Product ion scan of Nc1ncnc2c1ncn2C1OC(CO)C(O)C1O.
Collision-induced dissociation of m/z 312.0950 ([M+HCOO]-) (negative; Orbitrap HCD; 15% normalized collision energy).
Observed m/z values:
m/z	44.9977	134.0466	266.0880	312.0935
Intensity	32	100	18	3
label	-	C5H4N5-	-	-
